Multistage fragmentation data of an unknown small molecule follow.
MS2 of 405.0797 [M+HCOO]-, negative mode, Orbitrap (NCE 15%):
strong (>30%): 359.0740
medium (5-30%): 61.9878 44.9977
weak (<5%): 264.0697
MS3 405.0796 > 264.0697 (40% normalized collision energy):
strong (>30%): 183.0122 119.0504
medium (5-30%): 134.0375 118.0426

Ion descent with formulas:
C15H21N2O7S2- -(C2H7NO4S)-> C13H14NO3S-
- Candidate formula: C14H20N2O5S2
- Resolved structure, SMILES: CNS(=O)(=O)C1CCN(S(=O)(=O)c2cccc3c2OCC3)CC1
